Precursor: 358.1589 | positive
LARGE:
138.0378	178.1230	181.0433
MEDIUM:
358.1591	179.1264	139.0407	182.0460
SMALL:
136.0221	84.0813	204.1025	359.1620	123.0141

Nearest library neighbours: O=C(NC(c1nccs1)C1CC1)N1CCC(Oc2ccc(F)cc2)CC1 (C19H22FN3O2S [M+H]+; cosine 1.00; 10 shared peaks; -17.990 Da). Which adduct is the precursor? [M+H]+. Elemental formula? C19H23N3O2S. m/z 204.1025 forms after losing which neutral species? C7H10N2S. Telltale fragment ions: 84.0813 = tetrahydropyridinium (piperidine type). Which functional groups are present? urea; benzene ring; piperidine; thiazole. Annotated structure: N(C(=O)N1CCC(Oc2ccccc2)CC1)C(c1nccs1)C1CC1. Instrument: Bruker timsTOF Pro 2. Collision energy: 20 eV. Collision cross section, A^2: 190.5.
